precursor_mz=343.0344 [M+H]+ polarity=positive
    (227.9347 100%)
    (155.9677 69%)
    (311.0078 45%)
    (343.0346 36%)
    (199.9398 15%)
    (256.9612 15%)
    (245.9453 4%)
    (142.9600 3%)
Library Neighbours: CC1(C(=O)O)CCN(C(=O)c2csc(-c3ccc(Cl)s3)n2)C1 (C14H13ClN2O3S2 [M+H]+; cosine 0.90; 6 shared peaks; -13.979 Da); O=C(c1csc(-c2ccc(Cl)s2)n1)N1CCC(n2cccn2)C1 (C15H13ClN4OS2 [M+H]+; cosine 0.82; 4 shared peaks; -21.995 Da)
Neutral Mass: 342.0263
Formula: C14H15ClN2O2S2
Fragments: 311.0078 C13H12ClN2OS2+, 227.9347 C8H3ClNOS2+, 199.9398 C7H3ClNS2+
Neutral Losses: CH4O (methanol) to 311.0078
Smiles: COC1CCN(C(=O)c2csc(-c3ccc(Cl)s3)n2)CC1
Instrument: Bruker timsTOF Pro 2
Collision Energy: stepped 20/40/60 eV
Ccs: 177.0
